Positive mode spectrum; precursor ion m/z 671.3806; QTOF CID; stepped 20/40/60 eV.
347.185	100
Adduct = [2M+Na]+
Formula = C19H24N4O
Fragments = 347.185 C19H24N4NaO+
